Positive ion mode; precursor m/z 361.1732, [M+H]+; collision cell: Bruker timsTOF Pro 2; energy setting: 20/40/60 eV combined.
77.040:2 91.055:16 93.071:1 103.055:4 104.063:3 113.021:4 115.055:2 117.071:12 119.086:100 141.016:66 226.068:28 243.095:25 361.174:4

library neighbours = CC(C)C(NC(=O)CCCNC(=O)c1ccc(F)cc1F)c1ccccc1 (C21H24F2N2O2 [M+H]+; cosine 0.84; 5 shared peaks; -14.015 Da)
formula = C20H22F2N2O2
rdbe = 10
groups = amide, benzene ring, aryl fluoride
smiles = Cc1ccccc1C(C)NC(=O)CCCNC(=O)c1ccc(F)cc1F
